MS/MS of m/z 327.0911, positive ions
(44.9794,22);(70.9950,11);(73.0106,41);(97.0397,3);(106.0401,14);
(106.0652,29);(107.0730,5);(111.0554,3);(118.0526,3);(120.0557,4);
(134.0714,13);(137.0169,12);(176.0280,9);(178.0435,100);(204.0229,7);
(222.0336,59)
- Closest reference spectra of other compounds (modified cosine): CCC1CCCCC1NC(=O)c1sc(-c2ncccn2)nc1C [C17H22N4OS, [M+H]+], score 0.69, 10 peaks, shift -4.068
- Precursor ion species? [M+H]+
- Formula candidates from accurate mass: C16H14N4O2S (+0.2 ppm), C12H19FO7S (+0.8 ppm), C11H14F4N4OS (+4.2 ppm), C14H19N2O3PS (-4.8 ppm); 40 CHNOPSFCl formulas within 5 ppm
- Molecular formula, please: C16H14N4O2S
- Molecular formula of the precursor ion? C16H15N4O2S+
- Major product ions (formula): 222.0336 C9H8N3O2S+, 204.0229 C9H6N3OS+, 178.0435 C8H8N3S+, 176.0280 C8H6N3S+, 107.0730 C7H9N+, 106.0652 C7H8N+
- Predicted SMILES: Cc1nc(-c2ncccn2)sc1C(=O)OC(C)c1ccncc1
- MS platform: Orbitrap ID-X
- CE: NCE 60
